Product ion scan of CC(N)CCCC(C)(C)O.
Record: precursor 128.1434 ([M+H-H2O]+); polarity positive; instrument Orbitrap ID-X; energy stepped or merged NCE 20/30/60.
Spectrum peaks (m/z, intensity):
41.0386 : 30 C3H5+
44.0494 : 4 C2H6N+
55.0541 : 12 C4H7+
69.0695 : 100 C5H9+
111.1164 : 3 C8H15+
128.1430 : 68 C8H18N+
